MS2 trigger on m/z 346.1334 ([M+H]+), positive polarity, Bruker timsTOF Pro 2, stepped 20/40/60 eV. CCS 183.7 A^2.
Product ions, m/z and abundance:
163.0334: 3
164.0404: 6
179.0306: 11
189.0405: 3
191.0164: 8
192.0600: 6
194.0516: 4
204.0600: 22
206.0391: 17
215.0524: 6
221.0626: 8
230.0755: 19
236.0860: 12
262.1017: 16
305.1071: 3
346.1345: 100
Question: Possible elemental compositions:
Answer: C16H19N5O2S (+0.5 ppm), C24H15N3 (-1.4 ppm), C13H20FN5O3S (-2.8 ppm), C10H22Cl2FN7O (+4.1 ppm), C12H27NO6S2 (-5.4 ppm); 65 CHNOPSFCl formulas within 10 ppm
Question: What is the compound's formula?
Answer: C16H19N5O2S
Question: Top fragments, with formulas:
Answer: 262.1017 C13H16N3OS+; 236.0860 C11H14N3OS+; 230.0755 C12H12N3S+; 206.0391 C9H8N3OS+; 204.0600 C10H10N3S+
Question: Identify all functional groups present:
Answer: methoxy; pyrrolidine; thiophene; pyrimidine
Question: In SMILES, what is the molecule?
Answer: CCc1cc2c(N3CC(OC)CC3c3nnc(C)o3)ncnc2s1
